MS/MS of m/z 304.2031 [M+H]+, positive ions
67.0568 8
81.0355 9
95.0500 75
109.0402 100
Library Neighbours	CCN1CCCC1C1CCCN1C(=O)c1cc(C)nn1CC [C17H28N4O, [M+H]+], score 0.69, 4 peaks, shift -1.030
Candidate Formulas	C10H25N9S (+1.5 ppm), C15H30NO3P (-1.7 ppm), C17H25N3O2 (+3.8 ppm), C14H29N3O2S (-7.3 ppm), C10H22FN9O (+8.9 ppm); 12 CHNOPSFCl formulas within 10 ppm
Formula	C17H25N3O2
Smiles	CN(Cc1ccoc1C)C(=O)c1cc(C)n(C(CC)CC)n1
Name	N,5-dimethyl-N-[(2-methylfuran-3-yl)methyl]-1-(pentan-3-yl)-1H-pyrazole-3-carboxamide
Instrument	Bruker timsTOF Pro 2
Collision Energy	60 eV
Ccs	256.2
